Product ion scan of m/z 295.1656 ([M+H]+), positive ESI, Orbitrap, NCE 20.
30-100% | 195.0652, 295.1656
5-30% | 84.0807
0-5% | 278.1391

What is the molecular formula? C15H22N2O4
Can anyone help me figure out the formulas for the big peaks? 195.0652 C10H11O4+, 84.0807 C5H10N+
Structurally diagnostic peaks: 84.0807 = tetrahydropyridinium (piperidine type)
Compute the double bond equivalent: 6
Assign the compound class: Phenol ethers / Anisoles
SMILES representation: COc1cc(C(=O)NC2CCCNC2)cc(OC)c1OC
Identify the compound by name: troxipide
